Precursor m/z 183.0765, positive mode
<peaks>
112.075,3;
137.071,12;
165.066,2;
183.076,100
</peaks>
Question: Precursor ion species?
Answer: [M+H]+
Question: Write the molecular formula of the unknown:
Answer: C8H10N2O3
Question: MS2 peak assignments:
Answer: 137.071 C7H9N2O+
Question: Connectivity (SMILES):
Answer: O=c1nc(C)c(CC(=O)O)c(C)[nH]1
Question: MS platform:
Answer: Orbitrap ID-X
Question: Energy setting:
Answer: 20% (normalized)
